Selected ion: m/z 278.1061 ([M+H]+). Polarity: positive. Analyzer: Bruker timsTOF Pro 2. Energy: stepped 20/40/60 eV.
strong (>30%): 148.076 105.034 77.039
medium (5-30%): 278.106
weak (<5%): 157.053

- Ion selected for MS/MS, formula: C14H17ClN3O+
- Telltale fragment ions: 105.034 = benzoyl; 77.039 = phenyl
- State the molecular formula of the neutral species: C14H16ClN3O
- Rings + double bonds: 8
- Anyone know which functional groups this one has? amide; benzene ring; pyrazole; aryl chloride
- Which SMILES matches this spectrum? C(Cn1nc(C)c(Cl)c1C)NC(=O)c1ccccc1
